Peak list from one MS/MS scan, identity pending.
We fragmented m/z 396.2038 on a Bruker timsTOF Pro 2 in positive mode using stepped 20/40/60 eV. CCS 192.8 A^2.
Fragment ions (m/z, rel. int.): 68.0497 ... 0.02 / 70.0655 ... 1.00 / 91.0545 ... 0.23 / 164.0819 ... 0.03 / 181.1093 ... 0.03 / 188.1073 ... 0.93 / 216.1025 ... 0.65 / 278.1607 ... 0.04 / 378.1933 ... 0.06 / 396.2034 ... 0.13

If [M+H]+ is correct, the neutral compound is 396.2038 - 1.0073 = 395.1965 Da.
Taking C21H25N5O3 from the 63 candidates at 10 ppm (+2.0 ppm error, RDBE 12).
Assigned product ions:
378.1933 C21H24N5O2+, loss of water (H2O)
216.1025 C13H14NO2+, loss of C8H12N4O
188.1073 C12H14NO+, loss of C9H12N4O2
91.0545 C7H7+, loss of C14H19N5O3; benzyl/tropylium
70.0655 C4H8N+, loss of C17H18N4O3; pyrrolinium (proline/pyrrolidine immonium)
Matched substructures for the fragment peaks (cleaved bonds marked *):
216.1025 *C(=O)C1CCCN1C(=O)Cc1ccccc1
188.1073 *C1CCCN1C(=O)Cc1ccccc1
91.0545 *Cc1ccccc1
70.0655 *C1CCCN1*
Output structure C1(NC(=O)C2CCCN2C(=O)Cc2ccccc2)CCN(c2cnn(C)c2)C1=O, formula C21H25N5O3.
